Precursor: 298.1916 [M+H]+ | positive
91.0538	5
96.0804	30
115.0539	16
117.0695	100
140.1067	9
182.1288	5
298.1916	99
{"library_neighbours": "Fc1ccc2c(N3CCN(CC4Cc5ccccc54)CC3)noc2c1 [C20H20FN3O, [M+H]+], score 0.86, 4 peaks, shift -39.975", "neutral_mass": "297.1841", "formula": "C18H23N3O", "smiles": "c1ccc2c(c1)CCC2c1noc(CCC2CCCNC2)n1", "instrument": "Orbitrap ID-X", "collision_energy": "merged NCE 20/30/45/60"}
